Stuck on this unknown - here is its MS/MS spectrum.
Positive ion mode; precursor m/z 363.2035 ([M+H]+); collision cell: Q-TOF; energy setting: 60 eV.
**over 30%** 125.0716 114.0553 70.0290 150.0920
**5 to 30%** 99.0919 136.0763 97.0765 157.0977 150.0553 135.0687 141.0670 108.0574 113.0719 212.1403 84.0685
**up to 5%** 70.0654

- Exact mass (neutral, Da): 362.1954
- What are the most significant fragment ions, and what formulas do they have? 150.0920 C9H12NO+; 125.0716 C6H9N2O+; 114.0553 C5H8NO2+; 99.0919 C5H11N2+; 70.0290 C3H4NO+
- Calculated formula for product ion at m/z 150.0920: C9H12NO+
- What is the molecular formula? C18H26N4O4
- Deduced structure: COc1cccc(NC(=O)CN2CCN(C(=O)N3CCOCC3)CC2)c1
